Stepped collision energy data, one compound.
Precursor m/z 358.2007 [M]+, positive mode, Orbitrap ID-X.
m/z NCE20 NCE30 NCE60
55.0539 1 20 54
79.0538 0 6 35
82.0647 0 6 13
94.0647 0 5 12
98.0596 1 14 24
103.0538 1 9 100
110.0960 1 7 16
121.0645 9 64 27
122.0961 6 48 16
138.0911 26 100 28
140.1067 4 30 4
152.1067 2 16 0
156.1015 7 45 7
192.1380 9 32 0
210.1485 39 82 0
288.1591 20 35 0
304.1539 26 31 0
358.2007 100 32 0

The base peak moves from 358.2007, C21H28NO4+, at the lowest energy to 103.0538, C8H7+, at the highest.
Based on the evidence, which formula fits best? C21H28NO4+. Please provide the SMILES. C[N+]1(CC2CC2)C2CC(OC(=O)C(CO)c3ccccc3)CC1C1OC12. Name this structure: cimetropium.
